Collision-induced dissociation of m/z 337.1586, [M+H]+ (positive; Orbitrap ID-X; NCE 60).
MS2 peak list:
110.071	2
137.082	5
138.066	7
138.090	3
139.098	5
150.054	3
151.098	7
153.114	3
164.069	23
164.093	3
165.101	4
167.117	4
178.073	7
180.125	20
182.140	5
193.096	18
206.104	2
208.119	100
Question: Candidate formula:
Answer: C15H18F2N6O
Question: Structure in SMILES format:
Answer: CN(C)c1ncc(NC(=O)Nc2cc(F)cc(F)c2)c(N(C)C)n1
